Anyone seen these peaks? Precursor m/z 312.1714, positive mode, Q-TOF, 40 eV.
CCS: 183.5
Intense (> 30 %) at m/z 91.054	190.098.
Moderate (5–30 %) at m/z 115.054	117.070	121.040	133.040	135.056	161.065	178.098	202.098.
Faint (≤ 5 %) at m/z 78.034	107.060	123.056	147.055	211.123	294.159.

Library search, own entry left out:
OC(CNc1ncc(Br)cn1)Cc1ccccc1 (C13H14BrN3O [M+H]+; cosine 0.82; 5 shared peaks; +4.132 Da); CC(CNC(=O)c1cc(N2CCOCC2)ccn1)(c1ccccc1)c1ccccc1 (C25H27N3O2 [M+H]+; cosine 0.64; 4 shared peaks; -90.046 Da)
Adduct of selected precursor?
[M+H]+
Molecular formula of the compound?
C18H21N3O2
Fragmentation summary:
190.098 C10H12N3O+, 135.056 C7H7N2O+, 117.070 C9H9+, 115.054 C9H7+, 91.054 C7H7+
Indicative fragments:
91.054 = benzyl/tropylium
Which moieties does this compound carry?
amide; alcohol; benzene ring; pyridine
Can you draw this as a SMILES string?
c1nc(NCC(O)Cc2ccccc2)ccc1C(=O)NCC=C
Common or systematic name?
6-[(2-hydroxy-3-phenylpropyl)amino]-N-(prop-2-en-1-yl)pyridine-3-carboxamide
